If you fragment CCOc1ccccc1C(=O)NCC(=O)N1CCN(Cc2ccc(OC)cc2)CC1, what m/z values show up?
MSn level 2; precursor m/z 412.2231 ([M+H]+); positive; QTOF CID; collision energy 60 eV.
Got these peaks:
77.039|7% 78.046|4% 91.055|7% 121.029|7% 121.065|100% 131.050|2% 149.061|5%
Collision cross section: 197.2
